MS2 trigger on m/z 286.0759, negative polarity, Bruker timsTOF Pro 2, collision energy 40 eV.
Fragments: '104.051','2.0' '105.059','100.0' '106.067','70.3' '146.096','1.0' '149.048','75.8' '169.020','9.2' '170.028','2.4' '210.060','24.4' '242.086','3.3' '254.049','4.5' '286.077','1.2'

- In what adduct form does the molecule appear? [M-H]-
- Exact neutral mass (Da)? 287.0827
- Interpreted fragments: 254.049 C11H12NO4S-; 242.086 C11H16NO3S-; 210.060 C10H12NO2S-; 169.020 C7H7NO2S-; 149.048 C8H7NO2-; 106.067 C7H8N-; 105.059 C7H7N-
- Loss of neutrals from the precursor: CH4O (methanol) to 254.049; CO2 (carbon dioxide) to 242.086
- Neutral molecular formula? C12H17NO5S
- Which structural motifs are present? carboxylic acid; methoxy; aniline nitrogen; sulfonamide; benzene ring
- Inferred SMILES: COC(C)CS(=O)(=O)Nc1ccc(C(=O)O)c(C)c1
